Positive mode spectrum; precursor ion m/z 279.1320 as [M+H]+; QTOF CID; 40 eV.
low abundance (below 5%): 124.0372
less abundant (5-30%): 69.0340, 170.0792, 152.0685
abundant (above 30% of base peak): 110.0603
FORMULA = C12H17F3N2O2
PRECURSOR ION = C12H18F3N2O2+
SMILES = Cc1nc(CN2CCCC(O)(C(F)(F)F)C2)c(C)o1
